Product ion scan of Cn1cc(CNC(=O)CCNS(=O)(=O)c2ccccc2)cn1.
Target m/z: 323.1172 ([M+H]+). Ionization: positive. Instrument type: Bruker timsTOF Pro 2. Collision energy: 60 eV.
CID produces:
77.0389	13
83.0607	11
95.0608	100
96.0562	3
110.0714	2
